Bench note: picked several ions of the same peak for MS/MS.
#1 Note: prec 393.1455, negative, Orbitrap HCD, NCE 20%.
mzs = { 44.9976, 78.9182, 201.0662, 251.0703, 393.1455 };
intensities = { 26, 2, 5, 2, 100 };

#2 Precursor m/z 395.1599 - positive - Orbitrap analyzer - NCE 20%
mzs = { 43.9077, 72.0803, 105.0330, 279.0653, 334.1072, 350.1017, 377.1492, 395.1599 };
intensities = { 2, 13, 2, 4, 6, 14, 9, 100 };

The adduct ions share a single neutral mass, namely 394.1528 from 393.1455 as [M-H]-; 394.1526 from 395.1599 as [M+H]+.
1. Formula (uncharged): C22H22N2O5
2. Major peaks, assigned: from the [M-H]- precursor, 44.9976 CHO2-
3. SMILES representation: C1(=C(O)c2ccccc2)C(=O)C(=O)N(CCN(C)C)C1c1ccc2c(c1)OCO2
